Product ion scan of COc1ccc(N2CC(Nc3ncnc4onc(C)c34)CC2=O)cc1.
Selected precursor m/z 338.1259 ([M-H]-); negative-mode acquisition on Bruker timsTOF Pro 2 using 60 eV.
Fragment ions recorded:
78.035, 14 (C5H4N-);
94.041, 8 (C4H4N3-);
95.025, 5 (C4H3N2O-);
106.041, 100 (C5H4N3-);
107.038, 5 (C4H3N4-);
121.041, 17;
122.036, 22 (C5H4N3O-);
149.047, 42 (C6H5N4O-)
